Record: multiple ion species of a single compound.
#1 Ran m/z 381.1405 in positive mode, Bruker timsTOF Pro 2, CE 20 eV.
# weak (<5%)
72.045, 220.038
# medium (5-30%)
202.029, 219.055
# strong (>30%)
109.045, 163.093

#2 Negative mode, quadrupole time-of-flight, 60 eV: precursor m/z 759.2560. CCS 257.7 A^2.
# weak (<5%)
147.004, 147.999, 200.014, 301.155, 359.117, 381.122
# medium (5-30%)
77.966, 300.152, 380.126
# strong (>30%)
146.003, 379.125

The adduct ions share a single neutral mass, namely 380.1332 from 381.1405 as [M+H]+; 380.1316 from 759.2560 as [2M-H]-.
1. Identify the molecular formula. C17H21FN4O3S
2. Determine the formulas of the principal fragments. from the [2M-H]- precursor, 300.152 C17H19FN3O-; 146.003 C3H4N3O2S-; 77.966 NO2S-
3. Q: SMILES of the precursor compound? NS(=O)(=O)c1cnn(CCC(=O)NC(c2ccc(F)cc2)C2CCC2)c1
